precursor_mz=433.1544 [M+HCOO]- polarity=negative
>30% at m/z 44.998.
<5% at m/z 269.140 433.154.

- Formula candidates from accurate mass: C19H24N4O3S (-1.8 ppm), C19H30ClO4P (-2.1 ppm), C12H21FN10O2S (+2.1 ppm), C16H30F2O4S2 (+2.2 ppm); 56 CHNOPSFCl formulas within 5 ppm
- What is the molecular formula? C19H24N4O3S
- 2D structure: N#Cc1ccc(N2CCC(C(=O)N(C3CC3)C3CCS(=O)(=O)C3)CC2)nc1
- Instrument: Orbitrap ID-X
- Collision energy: 15% (normalized)
